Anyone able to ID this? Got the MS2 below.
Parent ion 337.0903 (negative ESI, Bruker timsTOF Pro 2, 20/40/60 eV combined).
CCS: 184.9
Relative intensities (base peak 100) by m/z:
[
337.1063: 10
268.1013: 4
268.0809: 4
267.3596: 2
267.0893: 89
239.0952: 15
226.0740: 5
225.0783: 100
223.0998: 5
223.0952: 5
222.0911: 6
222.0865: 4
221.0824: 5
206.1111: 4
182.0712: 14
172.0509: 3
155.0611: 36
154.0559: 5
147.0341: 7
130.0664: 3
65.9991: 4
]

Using [M-H]-, the arithmetic 337.0903 + 1.0073 gives 338.0976 Da for M.
Accurate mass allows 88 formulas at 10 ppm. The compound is C15H13F3N4O2 (-4.4 ppm, 10 rings plus double bonds).
Interpreting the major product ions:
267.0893 C14H11N4O2-, loss of CHF3
225.0783 C12H9N4O-, loss of C3H3F3O
221.0824 C13H9N4-, loss of C2H3F3O2
Portions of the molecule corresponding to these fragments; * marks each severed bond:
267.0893 *C(O)Cn1cnc2c(cnn2-c2ccccc2C)c1=O
225.0783 *n1cnc2c(cnn2-c2ccccc2C)c1=O
Final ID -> Cc1ccccc1-n1ncc2c(=O)n(CC(O)C(F)(F)F)cnc21 | C15H13F3N4O2
